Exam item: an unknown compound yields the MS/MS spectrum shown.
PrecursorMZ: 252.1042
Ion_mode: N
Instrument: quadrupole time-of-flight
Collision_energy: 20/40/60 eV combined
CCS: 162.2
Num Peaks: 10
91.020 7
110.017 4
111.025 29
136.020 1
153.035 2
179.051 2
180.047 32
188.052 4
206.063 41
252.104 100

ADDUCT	[M-H]-
NEUTRAL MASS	253.1114
PRECURSOR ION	C13H15FNO3-
FRAGMENTS	206.063 C11H9FNO2-; 188.052 C11H7FNO-; 180.047 C9H7FNO2-; 111.025 C6H4FO-; 110.017 C6H3FO-
NEUTRAL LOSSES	C2H6O (ethanol) to 206.063
FORMULA	C13H16FNO3
RDBE	6
GROUPS	amide, phenol, benzene ring, aryl fluoride
SMILES	CCOC1CC(NC(=O)c2ccc(F)cc2O)C1
NAME	4-fluoro-2-hydroxy-N-[(1s,3s)-3-ethoxycyclobutyl]benzamide
